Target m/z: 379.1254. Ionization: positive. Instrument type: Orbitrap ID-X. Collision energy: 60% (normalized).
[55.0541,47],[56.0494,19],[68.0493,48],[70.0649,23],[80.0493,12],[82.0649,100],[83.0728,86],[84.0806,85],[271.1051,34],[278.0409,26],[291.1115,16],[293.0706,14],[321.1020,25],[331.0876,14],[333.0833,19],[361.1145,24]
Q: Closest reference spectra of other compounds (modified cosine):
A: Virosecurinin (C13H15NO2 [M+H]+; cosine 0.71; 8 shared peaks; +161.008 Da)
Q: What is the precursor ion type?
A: [M+H]+
Q: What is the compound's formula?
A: C17H16F6N2O
Q: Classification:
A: 4-quinolinemethanols
Q: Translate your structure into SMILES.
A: C1CCCNC1C(O)c1cc(C(F)(F)F)nc2c(C(F)(F)F)cccc12
Q: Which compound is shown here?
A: mefloquine
